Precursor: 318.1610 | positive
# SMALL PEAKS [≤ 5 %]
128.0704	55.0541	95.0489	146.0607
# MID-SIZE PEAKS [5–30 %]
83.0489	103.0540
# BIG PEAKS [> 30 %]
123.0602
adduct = [M+H]+
neutral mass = 317.1540
candidate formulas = C17H20FN3O2 (-0.7 ppm), C9H22ClF2N7O (-1.6 ppm), C19H24ClNO (-2.9 ppm), C12H20F5N3O (+3.4 ppm), C10H17F2N9O (+4.1 ppm); 16 CHNOPSFCl formulas within 5 ppm
formula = C17H20FN3O2
smiles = Cc1ccc(CNC(=O)C2OCCC2Cn2cccn2)cc1F
instrument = Orbitrap ID-X
collision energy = NCE 60%
